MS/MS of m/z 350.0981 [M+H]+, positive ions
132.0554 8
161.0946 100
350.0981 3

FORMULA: C16H16FN3O3S
FRAGMENTS: 161.0946 C9H11N3+, 132.0554 C7H6N3+
GROUPS: methoxy, aniline nitrogen, sulfonamide, benzene ring, imidazole, aryl fluoride
SMILES: CCn1cnc2cc(NS(=O)(=O)c3ccc(OC)c(F)c3)ccc21
INSTRUMENT: Orbitrap ID-X
COLLISION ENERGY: NCE 45%
